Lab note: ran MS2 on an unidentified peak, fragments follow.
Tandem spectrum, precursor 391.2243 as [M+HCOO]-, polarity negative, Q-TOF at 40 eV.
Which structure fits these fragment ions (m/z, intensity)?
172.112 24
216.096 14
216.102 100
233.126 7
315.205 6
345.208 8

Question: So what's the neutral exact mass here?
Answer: 346.2256
Question: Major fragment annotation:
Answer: 315.205 C19H27N2O2-; 216.102 C13H14NO2-; 172.112 C12H14N-
Question: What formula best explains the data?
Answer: C20H30N2O3
Question: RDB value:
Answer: 7
Question: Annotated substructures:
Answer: amide, alcohol, benzene ring, pyrrolidine
Question: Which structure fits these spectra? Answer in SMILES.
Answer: CCC1C(CO)CCN1C(=O)CNC(=O)c1ccc(C(C)(C)C)cc1
